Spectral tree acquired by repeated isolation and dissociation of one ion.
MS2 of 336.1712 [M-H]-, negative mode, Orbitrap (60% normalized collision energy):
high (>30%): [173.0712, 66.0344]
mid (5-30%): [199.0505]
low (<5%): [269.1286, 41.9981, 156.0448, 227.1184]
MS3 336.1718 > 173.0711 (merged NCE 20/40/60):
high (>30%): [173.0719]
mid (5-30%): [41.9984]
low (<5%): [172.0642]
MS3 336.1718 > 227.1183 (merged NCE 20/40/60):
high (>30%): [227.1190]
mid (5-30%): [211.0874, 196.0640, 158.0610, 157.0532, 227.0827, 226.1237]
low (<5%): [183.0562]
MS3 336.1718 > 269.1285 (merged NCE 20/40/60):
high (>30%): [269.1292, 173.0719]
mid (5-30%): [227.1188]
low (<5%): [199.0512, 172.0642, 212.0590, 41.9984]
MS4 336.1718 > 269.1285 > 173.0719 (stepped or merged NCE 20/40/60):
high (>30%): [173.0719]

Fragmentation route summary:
C20H22N3O2- -(C10H13NO)-> C10H9N2O-
C20H22N3O2- -(C6H7NO)-> C14H15N2O-
C20H22N3O2- -(C4H5N)-> C16H17N2O2- -(C6H8O)-> C10H9N2O-
Formula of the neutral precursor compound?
C20H23N3O2
Deduced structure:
c1(=O)cc(C)c2ccc(NC(=O)C(CC(C)C)n3cccc3)cc2[nH]1
